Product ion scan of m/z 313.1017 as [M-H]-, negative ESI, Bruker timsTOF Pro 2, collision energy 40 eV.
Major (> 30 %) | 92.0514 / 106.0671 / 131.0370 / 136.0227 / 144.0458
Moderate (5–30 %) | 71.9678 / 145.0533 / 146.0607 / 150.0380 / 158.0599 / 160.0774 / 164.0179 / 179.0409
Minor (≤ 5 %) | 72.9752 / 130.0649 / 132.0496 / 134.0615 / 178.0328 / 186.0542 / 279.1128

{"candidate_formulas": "C17H18N2O2S (+0.2 ppm), C11H24Cl2N4S (-2.9 ppm), C15H23O3PS (-5.0 ppm), C14H20Cl2N4 (+7.9 ppm), C15H17F3N2S (+8.0 ppm); 53 CHNOPSFCl formulas within 10 ppm", "formula": "C17H18N2O2S", "groups": "amide, thioether, benzene ring", "name": "N-(4-methylphenyl)-2-{[(phenylcarbamoyl)methyl]sulfanyl}acetamide", "smiles": "Cc1ccc(NC(=O)CSCC(=O)Nc2ccccc2)cc1"}
